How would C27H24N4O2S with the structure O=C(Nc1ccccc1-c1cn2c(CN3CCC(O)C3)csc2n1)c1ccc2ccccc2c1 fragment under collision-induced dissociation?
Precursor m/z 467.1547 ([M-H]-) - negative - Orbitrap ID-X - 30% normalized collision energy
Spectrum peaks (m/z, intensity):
57.9752 : 9%
343.0773 : 100%
344.0854 : 11%
382.1016 : 4% = C23H16N3OS-
411.1276 : 12% = C24H19N4OS-
467.1539 : 24% = C27H23N4O2S-
